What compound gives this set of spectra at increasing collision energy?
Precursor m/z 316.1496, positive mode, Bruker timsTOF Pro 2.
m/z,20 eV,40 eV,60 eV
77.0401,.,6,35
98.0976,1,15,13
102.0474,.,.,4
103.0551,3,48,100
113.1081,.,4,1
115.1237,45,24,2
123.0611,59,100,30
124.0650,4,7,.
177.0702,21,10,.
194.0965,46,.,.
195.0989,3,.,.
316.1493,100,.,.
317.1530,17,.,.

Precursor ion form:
[M+H]+
Label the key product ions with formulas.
123.0611 C8H8F+; 115.1237 C6H15N2+; 98.0976 C6H12N+
What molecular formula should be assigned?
C14H22FN3O2S
Structure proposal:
CC(c1ccccc1F)N1CCCC(CNS(N)(=O)=O)C1
Name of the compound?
N-({1-[1-(2-fluorophenyl)ethyl]piperidin-3-yl}methyl)aminosulfonamide
